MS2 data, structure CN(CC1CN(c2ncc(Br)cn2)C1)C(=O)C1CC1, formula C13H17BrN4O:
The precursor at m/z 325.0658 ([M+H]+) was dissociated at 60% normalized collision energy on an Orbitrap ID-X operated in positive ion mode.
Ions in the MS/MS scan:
41.039 4 C3H5+
44.049 9 C2H6N+
69.033 100 C4H5O+
72.081 7 C4H10N+
84.081 25 C5H10N+
107.048 6 C5H5N3+
147.079 3 C8H9N3+
152.107 8 C9H14NO+
158.955 3 C4H4BrN2+
174.950 2
185.966 83 C5H5BrN3+
225.997 45 C8H9BrN3+
